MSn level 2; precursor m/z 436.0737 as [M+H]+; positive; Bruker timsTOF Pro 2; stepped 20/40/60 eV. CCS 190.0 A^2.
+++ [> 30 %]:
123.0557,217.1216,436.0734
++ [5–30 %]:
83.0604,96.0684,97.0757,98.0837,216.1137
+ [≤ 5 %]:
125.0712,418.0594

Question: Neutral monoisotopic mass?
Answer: 435.0656
Question: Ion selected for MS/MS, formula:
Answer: C19H19ClN3O5S+
Question: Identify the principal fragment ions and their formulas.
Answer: 216.1137 C12H14N3O+; 125.0712 C6H9N2O+; 123.0557 C6H7N2O+; 83.0604 C4H7N2+
Question: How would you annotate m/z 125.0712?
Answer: C6H9N2O+
Question: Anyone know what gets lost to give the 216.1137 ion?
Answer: C7H5ClO4S
Question: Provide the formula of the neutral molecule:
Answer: C19H18ClN3O5S
Question: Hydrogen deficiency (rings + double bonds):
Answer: 12
Question: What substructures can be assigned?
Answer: carboxylic acid; aniline nitrogen; sulfonamide; benzene ring; pyrazole; aryl chloride
Question: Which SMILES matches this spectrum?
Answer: Cc1c(N(C)S(=O)(=O)c2ccc(Cl)c(C(=O)O)c2)c(=O)n(-c2ccccc2)n1C
Question: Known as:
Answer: 2-chloro-5-[(1,5-dimethyl-3-oxo-2-phenyl-2,3-dihydro-1H-pyrazol-4-yl)(methyl)sulfamoyl]benzoic acid
